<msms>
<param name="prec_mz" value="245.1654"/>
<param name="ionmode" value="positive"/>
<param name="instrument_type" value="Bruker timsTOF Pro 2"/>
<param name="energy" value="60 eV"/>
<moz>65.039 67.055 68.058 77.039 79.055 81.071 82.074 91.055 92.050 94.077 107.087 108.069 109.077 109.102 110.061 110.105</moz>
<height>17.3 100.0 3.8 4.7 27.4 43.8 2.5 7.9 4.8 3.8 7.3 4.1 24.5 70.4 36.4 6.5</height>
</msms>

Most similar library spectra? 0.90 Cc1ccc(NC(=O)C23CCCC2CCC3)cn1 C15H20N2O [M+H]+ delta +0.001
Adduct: [M+H]+
Formula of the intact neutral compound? C15H20N2O
Q: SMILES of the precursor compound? Cc1cnccc1NC(=O)C12CCCC1CCC2
